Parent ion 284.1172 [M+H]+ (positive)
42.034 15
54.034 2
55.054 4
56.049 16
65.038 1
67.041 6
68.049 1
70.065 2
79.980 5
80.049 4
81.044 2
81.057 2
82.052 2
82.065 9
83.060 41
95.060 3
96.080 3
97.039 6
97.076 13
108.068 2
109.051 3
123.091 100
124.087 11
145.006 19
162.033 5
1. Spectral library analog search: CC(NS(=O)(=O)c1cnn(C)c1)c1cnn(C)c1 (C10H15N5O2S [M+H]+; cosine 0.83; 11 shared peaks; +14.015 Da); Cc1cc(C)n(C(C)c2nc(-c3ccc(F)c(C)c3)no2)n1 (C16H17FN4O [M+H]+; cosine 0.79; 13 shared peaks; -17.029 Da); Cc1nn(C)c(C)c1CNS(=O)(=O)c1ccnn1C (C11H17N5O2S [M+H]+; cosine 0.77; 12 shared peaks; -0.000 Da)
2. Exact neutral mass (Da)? 283.1103
3. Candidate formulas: C11H17N5O2S (-1.3 ppm), C11H23ClNO3P (-1.7 ppm), C9H11F2N9 (-2.2 ppm), C11H14F5N3 (-3.1 ppm); 12 CHNOPSFCl formulas within 5 ppm
4. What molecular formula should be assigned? C11H17N5O2S
5. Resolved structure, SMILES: Cc1c(C(C)NS(=O)(=O)c2cnn(C)c2)cnn1C
6. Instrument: Orbitrap ID-X
7. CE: 60% (normalized)
